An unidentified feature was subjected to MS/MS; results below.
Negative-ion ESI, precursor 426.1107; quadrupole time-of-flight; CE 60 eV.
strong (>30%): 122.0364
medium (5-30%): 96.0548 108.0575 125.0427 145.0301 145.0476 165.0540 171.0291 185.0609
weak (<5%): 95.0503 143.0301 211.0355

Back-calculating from [M-H]-, 426.1107 + 1.0073 yields a neutral mass of 427.1180 Da.
228 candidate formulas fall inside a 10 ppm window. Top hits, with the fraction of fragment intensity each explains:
C21H18FN3O6 0.0 ppm, 100%
C17H14F5N7O -0.1 ppm, 100%
C19H20F3N3O3S +0.5 ppm, 100%
Fragment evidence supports C19H20F3N3O3S and C21H18FN3O6 equally; accepted formula C19H20F3N3O3S at +0.5 ppm with RDBE 10.
Given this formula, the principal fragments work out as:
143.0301 C10H4F-, loss of C9H15F2N3O3S
122.0364 C5H4N3O-, loss of C14H15F3O2S
96.0548 C4H6N3-, loss of C15H13F3O3S
Assign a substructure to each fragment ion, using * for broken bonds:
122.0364 *C(=O)Nc1cc(C)nn1*
96.0548 *Nc1cc(C)nn1*
Formula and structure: C19H20F3N3O3S; Cc1cc(NC(=O)C2CC2c2ccc(C(F)(F)F)cc2)n(C2CCS(=O)(=O)C2)n1
